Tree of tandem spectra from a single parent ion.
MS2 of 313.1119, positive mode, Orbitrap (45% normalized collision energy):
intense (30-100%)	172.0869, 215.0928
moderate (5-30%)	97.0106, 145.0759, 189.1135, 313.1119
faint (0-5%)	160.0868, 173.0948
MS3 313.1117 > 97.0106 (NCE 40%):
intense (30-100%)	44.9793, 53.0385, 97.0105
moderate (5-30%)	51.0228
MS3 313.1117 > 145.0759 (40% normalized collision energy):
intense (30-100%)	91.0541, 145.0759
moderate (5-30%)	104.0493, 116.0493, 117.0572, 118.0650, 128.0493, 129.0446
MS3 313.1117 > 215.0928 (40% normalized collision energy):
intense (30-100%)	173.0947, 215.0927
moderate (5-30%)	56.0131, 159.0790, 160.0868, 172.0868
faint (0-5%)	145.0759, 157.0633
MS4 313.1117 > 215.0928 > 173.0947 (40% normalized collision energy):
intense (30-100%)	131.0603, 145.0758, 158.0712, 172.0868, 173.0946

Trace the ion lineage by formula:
C16H17N4OS+ -(C11H12N4O)-> C5H5S+
C16H17N4OS+ -(C5H6S)-> C11H11N4O+ -(CNO)-> C10H11N3+
1. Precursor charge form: [M+H]+
2. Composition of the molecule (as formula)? C16H16N4OS
3. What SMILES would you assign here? Cn1cc(-c2cncc(CNC(=O)Cc3ccsc3)c2)cn1
